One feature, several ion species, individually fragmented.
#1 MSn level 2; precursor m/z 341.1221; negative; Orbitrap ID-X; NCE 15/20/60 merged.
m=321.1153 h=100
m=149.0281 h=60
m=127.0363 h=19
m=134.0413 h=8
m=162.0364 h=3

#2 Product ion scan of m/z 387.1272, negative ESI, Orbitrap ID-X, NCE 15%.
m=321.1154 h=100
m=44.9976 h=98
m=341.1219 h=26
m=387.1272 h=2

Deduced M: 342.1294 from 341.1221 as [M-H]-, 342.1290 from 387.1272 as [M+HCOO]-.
Q: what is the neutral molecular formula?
C18H16F2N4O
Fragment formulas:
from the [M-H]- precursor, 321.1153 C18H14FN4O-, 162.0364 C9H5FNO-, 134.0413 C8H5FN-, 127.0363 C7H5F2-
What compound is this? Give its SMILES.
Cn1cc(-c2cc(CNC(=O)Cc3ccc(F)cc3F)ccn2)cn1
